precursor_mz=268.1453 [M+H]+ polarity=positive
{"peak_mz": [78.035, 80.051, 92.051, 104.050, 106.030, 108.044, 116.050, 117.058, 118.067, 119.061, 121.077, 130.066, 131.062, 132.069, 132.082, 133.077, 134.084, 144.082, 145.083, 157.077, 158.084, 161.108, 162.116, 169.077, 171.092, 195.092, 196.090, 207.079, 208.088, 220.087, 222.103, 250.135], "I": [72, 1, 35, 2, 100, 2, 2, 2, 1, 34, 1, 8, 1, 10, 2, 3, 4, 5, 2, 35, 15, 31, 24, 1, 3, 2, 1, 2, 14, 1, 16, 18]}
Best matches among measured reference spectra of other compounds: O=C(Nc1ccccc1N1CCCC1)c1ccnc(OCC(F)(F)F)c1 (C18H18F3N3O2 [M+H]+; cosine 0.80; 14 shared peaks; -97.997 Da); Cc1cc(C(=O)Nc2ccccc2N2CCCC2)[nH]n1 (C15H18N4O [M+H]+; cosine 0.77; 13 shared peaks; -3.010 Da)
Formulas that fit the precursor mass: C13H18FN3O2 (-1.1 ppm), C16H17N3O (+3.2 ppm), C8H21N5O3S (+5.7 ppm), C11H17F4N3 (+8.1 ppm); 12 CHNOPSFCl formulas within 10 ppm
Chemical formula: C16H17N3O
SMILES: O=C(Nc1ccccc1N1CCCC1)c1cccnc1
Instrument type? Bruker timsTOF Pro 2
Energy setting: 40 eV
CCS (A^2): 161.1
